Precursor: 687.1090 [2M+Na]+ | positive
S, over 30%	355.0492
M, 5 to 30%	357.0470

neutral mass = 332.0598
formula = C13H17ClN2O4S
instrument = Bruker timsTOF Pro 2
collision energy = 40 eV
ccs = 251.5
